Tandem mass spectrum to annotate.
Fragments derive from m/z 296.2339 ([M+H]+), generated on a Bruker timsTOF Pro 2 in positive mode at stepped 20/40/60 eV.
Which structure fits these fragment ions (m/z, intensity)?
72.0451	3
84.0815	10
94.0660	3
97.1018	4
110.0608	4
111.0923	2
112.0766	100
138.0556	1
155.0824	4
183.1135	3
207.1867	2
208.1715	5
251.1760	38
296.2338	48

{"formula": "C16H29N3O2", "smiles": "C1CN(C(=O)N(C)C)CCC1C(=O)NC1CCCCCC1", "name": "N4-cycloheptyl-N1,N1-dimethylpiperidine-1,4-dicarboxamide"}
